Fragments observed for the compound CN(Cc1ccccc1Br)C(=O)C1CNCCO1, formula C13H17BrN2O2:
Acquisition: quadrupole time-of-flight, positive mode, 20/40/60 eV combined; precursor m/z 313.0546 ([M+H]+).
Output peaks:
313.055 51 C13H18BrN2O2+
254.017 2 C11H13BrNO+
200.007 9 C8H11BrN+
168.965 100 C7H6Br+
90.047 15 C7H6+
89.039 9 C7H5+
86.060 15 C4H8NO+
Ion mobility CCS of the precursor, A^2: 162.6
